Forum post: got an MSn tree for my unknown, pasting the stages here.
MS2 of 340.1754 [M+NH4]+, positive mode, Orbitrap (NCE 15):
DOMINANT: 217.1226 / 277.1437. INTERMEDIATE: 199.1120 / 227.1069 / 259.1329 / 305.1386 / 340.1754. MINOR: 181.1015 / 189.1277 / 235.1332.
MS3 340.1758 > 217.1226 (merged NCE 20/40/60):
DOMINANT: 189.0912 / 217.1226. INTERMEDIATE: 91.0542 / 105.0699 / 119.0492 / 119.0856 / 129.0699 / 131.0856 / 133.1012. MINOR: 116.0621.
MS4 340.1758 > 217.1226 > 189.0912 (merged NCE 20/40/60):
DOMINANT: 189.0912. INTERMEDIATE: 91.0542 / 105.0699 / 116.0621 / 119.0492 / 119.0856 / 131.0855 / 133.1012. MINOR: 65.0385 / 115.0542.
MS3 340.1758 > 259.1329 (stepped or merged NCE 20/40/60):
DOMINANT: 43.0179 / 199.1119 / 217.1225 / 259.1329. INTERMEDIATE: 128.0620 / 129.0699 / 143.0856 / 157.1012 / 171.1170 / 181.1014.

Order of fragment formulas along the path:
C17H26NO6+ -(C3H9NO4)-> C14H17O2+ -(C2H4)-> C12H13O2+
C17H26NO6+ -(CH7NO3)-> C16H19O3+
Which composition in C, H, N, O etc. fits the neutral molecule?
C17H22O6
Ontology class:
Terpene lactones
Compound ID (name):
Solstitialin A 13-acetate
Any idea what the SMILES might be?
C=C1CCC2C(OC(=O)C2(O)COC(C)=O)C2C(=C)C(O)CC12
List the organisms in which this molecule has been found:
Centaurea solstitialis
